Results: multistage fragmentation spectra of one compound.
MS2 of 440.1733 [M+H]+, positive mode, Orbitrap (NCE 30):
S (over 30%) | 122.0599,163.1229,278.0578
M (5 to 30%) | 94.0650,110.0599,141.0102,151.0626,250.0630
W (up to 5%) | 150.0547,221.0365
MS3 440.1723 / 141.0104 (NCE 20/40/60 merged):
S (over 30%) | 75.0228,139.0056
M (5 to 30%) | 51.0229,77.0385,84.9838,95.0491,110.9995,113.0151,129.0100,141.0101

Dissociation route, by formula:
C24H27ClN3O3+, minus C17H21N3O2 gives C7H6ClO+
Proposed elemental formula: C24H26ClN3O3. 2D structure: c1coc(C(CNC(=O)COc2ccc(Cl)cc2)N2CCN(c3ccccc3)CC2)c1.
